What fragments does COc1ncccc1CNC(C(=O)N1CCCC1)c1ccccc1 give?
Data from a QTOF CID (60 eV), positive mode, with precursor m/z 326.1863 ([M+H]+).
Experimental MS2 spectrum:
65.0389|0.08
78.0342|0.04
91.0546|0.09
92.0498|1.00
94.0654|0.16
122.0604|0.12
160.1125|0.11
Collision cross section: 176.6
